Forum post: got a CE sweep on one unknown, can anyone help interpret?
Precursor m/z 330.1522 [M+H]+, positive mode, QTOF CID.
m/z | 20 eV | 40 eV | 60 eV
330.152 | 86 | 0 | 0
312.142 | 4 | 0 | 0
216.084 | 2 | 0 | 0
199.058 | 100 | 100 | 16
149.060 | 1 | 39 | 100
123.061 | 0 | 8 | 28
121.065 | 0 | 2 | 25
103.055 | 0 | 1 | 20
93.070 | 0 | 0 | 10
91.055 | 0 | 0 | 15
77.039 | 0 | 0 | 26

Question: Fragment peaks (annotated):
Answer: 199.058 C10H9F2O2+; 121.065 C8H9O+
Question: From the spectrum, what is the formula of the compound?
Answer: C16H21F2NO4
Question: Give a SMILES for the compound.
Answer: Cc1cc(C(=O)NCC2CCC(CO)O2)cc(C)c1OC(F)F
